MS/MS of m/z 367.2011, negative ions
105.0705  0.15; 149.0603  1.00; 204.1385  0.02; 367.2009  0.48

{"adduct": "[M-H]-", "candidate_formulas": "C16H33ClN2O5 (+1.6 ppm), C10H25F5N8O (+3.3 ppm), C14H29FN4O6 (+3.4 ppm), C22H28N2O3 (-4.4 ppm); 23 CHNOPSFCl formulas within 5 ppm", "formula": "C22H28N2O3", "fragments": "149.0603 C9H9O2-, 105.0705 C8H9-", "class": "Benzoic acids and derivatives", "groups": "amide; methoxy; benzene ring", "name": "Methoxyfenozide", "smiles": "Cc1cc(C)cc(C(=O)N(NC(=O)c2cccc(OC)c2C)C(C)(C)C)c1", "instrument": "Orbitrap ID-X", "collision_energy": "merged NCE 20/30/60"}
